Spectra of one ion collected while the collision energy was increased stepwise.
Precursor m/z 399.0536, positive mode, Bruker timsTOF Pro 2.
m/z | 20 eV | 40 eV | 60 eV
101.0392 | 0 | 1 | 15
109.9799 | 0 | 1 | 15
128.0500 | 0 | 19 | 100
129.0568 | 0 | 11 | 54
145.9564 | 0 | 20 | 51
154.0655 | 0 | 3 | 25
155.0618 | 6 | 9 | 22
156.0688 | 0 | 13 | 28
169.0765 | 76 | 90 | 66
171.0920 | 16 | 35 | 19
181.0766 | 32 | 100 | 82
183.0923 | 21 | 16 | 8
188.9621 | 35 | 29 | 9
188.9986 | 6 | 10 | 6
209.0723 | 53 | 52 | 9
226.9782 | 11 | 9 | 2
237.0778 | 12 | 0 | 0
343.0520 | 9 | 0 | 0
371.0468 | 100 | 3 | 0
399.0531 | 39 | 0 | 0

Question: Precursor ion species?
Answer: [M+H]+
Question: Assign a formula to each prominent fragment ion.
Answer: 237.0778 C13H9N4O+; 188.9621 C6H3Cl2N2O+; 145.9564 C5H2Cl2N+; 129.0568 C9H7N+; 128.0500 C9H6N+; 109.9799 C5HClN+
Question: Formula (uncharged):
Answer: C18H12Cl2N6O
Question: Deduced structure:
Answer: Clc1cnc(NC(=O)c2nnn(-c3cccc4cccnc34)c2C)cc1Cl
